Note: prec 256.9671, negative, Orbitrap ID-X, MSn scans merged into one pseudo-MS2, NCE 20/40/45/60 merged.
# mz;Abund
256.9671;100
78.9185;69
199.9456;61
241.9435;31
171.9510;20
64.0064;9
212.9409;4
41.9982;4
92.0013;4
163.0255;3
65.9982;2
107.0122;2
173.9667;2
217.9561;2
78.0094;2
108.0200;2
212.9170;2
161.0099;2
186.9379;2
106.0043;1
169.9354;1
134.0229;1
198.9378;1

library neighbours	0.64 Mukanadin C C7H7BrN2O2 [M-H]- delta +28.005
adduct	[M-H]-
formula	C7H7BrN4O2
neutral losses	CH3 (a methyl radical) to 241.9435
smiles	Cn1c(=O)c2[nH]c(Br)nc2n(C)c1=O
name	8-Bromotheophylline
